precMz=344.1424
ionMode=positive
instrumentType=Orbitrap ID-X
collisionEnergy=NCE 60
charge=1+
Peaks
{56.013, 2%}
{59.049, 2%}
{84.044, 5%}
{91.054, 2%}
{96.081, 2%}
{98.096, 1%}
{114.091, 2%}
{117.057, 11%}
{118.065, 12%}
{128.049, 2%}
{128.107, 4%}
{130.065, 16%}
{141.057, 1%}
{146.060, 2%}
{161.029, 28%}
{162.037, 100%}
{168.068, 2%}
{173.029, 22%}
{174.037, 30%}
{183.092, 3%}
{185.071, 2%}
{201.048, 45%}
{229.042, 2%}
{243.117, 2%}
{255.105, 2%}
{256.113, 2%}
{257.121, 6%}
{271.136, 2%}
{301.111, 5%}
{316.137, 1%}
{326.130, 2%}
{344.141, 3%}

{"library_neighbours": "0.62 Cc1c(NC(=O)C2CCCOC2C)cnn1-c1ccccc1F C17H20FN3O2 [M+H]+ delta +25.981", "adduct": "[M+H]+", "formula": "C18H21N3O2S", "precursor_ion": "C18H22N3O2S+", "fragments": "201.048 C11H9N2S+, 174.037 C10H8NS+, 173.029 C10H7NS+, 162.037 C9H8NS+, 161.029 C9H7NS+", "smiles": "CC1CN(C(=O)Cn2cc(SCC#N)c3ccccc32)CC(C)O1"}
